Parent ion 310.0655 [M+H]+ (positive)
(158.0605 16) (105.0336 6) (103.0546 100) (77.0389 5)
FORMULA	C16H11N3O2S
DIAGNOSTIC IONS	77.0389 = phenyl
SMILES	O=c1c2sccc2ncn1Cc1ncc(-c2ccccc2)o1
INSTRUMENT	Bruker timsTOF Pro 2
COLLISION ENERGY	40 eV
CCS	172.3
